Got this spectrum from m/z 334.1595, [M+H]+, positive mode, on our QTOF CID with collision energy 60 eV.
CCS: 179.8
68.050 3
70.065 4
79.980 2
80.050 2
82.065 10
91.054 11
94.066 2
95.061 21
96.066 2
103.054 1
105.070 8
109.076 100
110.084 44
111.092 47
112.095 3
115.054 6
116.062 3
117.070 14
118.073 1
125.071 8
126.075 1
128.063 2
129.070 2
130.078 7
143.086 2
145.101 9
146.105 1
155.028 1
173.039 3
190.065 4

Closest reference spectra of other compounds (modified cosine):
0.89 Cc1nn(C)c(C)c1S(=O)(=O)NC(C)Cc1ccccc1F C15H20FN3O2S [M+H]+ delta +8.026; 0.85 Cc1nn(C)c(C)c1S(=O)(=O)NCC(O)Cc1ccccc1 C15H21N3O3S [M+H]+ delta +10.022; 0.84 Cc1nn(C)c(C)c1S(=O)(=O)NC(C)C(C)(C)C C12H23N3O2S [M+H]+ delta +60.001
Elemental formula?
C17H23N3O2S
Annotation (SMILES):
c1(C)c(S(=O)(=O)NC2CC(C)(C)c3ccccc32)c(C)nn1C
